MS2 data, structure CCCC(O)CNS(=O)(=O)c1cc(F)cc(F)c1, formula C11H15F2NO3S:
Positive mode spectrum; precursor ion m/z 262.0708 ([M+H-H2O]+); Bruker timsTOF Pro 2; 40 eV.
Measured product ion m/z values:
**dominant, 30-100%** 113.020 [C6H3F2+]
**intermediate, 5-30%** 131.031 / 141.026 / 176.982 [C6H3F2O2S+]
**minor, 0-5%** 132.991 [C5H3F2S+]
